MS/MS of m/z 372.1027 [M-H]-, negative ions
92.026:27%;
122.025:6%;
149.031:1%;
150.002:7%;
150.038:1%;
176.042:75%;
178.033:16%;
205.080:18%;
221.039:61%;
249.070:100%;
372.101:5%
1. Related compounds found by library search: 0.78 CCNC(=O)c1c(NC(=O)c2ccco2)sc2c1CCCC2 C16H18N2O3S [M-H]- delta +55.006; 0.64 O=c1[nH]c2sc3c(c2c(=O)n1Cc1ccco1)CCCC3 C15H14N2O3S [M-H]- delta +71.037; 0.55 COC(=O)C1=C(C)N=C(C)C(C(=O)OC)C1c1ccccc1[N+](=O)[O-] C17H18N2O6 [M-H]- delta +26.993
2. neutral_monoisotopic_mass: 373.1096
3. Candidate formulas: C16H13F2N7O2 (+0.3 ppm), C18H19N3O4S (+0.9 ppm), C20H17F2NO4 (-6.9 ppm), C14H29ClNO2PS2 (+9.1 ppm); 112 CHNOPSFCl formulas within 10 ppm
4. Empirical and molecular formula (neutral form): C18H19N3O4S
5. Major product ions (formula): 249.070 C12H13N2O2S-; 205.080 C11H13N2S-; 178.033 C9H8NOS-; 176.042 C9H8N2S-; 150.002 C7H4NOS-
6. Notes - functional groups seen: amide, nitro, benzene ring, thiophene
7. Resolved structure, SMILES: CCNC(=O)c1c(NC(=O)c2ccccc2[N+](=O)[O-])sc2c1CCCC2
8. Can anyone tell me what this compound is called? N-ethyl-2-(2-nitrobenzamido)-4,5,6,7-tetrahydro-1-benzothiophene-3-carboxamide
9. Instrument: Bruker timsTOF Pro 2
10. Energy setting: 40 eV
11. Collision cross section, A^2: 188.6
